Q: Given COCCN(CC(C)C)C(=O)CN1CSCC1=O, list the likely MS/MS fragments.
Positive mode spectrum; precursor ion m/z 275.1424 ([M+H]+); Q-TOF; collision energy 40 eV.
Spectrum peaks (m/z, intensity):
+++ (>30%) at m/z 88.0228 [C3H6NS+], 116.0172 [C4H6NOS+].
++ (5-30%) at m/z 100.1132 [C6H14N+], 113.0719 [C5H9N2O+], 132.1386 [C7H18NO+], 187.0548 [C7H11N2O2S+].
+ (<5%) at m/z 144.0120 [C5H6NO2S+], 144.1383 [C8H18NO+], 169.1335 [C9H17N2O+].
CCS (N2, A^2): 161.2
